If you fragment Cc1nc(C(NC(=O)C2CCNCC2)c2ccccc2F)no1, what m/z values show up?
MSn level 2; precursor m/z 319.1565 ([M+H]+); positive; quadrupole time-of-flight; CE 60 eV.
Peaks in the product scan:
77.0388:0.205 "C6H5+"
78.0341:0.063 "C5H4N+"
80.0500:0.034 "C5H6N+"
82.0655:0.063 "C5H8N+"
84.0451:0.062 "C4H6NO+"
84.0814:0.862 "C5H10N+"
93.0576:0.123
94.0659:0.729
95.0296:0.157 "C6H4F+"
102.0343:0.052 "C7H4N+"
112.0763:0.495 "C6H10NO+"
120.0378:1.000
122.0406:0.191 "C7H5FN+"
124.0567:0.073 "C7H7FN+"
149.0519:0.344 "C8H6FN2+"
150.0359:0.918 "C8H5FNO+"
Collision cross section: 178.6
